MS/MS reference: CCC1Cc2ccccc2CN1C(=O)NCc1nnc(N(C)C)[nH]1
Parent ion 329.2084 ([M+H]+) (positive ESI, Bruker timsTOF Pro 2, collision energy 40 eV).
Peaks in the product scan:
Dominant, above 30% of base peak: m/z 125.083 [C5H9N4+] 145.102 [C11H13+]
Intermediate, 5-30%: m/z 117.071 [C9H9+] 162.129 [C11H16N+] 105.071 [C8H9+] 168.089 [C6H10N5O+] 91.055 [C7H7+] 130.079 [C10H10+]
Ion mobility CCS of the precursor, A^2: 184.2
